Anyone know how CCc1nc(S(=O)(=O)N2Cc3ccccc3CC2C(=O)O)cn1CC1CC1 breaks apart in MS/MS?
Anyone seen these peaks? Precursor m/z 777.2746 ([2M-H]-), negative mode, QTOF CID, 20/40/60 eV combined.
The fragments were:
tall (> 30 %) | 213.0704 [C9H13N2O2S-], 388.1337 [C19H22N3O4S-]
medium (5–30 %) | 149.1084 [C9H13N2-]
short (≤ 5 %) | 130.0659 [C9H8N-]
